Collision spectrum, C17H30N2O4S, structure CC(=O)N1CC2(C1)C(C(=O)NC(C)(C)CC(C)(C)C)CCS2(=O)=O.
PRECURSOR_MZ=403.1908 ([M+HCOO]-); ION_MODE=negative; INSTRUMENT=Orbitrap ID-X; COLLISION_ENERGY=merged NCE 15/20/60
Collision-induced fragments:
{41.9982, 2},
{44.9978, 19},
{58.0295, 10},
{63.9621, 22},
{64.9698, 8},
{90.9856, 2},
{120.0453, 4},
{122.0609, 4},
{138.0922, 3},
{291.2073, 7},
{293.2229, 9},
{357.1851, 100}
